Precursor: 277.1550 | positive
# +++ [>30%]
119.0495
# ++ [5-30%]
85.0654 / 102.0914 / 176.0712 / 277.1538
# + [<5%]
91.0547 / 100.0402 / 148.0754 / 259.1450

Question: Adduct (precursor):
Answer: [M+H]+
Question: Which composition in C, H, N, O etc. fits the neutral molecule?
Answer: C15H20N2O3
Question: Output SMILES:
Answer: Cc1ccccc1C(=O)NCC(=O)NC1CCCOC1
Question: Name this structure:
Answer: 2-[(2-methylphenyl)formamido]-N-(oxan-3-yl)acetamide
Question: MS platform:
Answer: Bruker timsTOF Pro 2
Question: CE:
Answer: 20 eV
Question: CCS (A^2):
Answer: 168.4
